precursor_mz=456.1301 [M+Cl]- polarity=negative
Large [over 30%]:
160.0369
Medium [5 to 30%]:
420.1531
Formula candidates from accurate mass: C21H22F3N3O3 (-1.5 ppm), C19H22ClF2N7 (+3.3 ppm), C12H30ClFN7O2PS (+3.6 ppm), C19H21F6N3O (+4.3 ppm); 79 CHNOPSFCl formulas within 5 ppm. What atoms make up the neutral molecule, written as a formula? C21H22F3N3O3. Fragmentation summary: 420.1531 C21H21F3N3O3-. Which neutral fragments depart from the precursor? ClH (hydrogen chloride) to 420.1531. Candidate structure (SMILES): CCOc1ccc(N2CC(CNC(=O)Nc3ccc(C(F)(F)F)cc3)CC2=O)cc1. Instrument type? Orbitrap ID-X. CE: NCE 30%.
